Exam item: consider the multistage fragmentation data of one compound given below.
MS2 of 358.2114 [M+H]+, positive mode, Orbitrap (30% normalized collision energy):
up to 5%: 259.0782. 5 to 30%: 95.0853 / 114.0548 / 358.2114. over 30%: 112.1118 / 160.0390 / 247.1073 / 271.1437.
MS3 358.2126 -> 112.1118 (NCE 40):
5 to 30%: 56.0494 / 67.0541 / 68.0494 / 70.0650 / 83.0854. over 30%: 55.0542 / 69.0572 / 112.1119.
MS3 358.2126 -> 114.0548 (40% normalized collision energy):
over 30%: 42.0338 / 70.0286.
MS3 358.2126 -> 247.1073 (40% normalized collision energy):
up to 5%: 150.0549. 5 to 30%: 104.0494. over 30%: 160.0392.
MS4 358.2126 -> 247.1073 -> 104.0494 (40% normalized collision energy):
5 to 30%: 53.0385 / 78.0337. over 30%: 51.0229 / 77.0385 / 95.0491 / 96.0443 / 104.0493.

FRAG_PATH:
C20H28N3O3+ -(C13H14N2O3)-> C7H14N+
C20H28N3O3+ -(C15H20N2O)-> C5H8NO2+
C20H28N3O3+ -(C7H13N)-> C13H15N2O3+ -(C6H9NO3)-> C7H6N+
formula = C20H27N3O3
smiles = C1(C2CCN(C(=O)Nc3ccc(C(=O)N4CCOCC4)cc3C)C2)CC1
